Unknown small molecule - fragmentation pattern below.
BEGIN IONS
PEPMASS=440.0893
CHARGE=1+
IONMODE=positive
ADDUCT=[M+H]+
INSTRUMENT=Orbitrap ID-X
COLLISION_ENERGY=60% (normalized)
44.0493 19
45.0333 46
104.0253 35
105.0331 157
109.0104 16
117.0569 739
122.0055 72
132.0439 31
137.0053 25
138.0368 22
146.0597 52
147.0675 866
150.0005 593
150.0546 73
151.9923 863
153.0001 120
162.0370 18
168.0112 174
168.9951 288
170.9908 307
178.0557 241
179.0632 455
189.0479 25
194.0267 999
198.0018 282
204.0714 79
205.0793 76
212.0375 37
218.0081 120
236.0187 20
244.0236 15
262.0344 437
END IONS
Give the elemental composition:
C19H19F2N3O3S2
Which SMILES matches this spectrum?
Cc1nn(CCNC(=O)c2ccccc2S(=O)(=O)C(F)F)c(C)c1-c1ccsc1
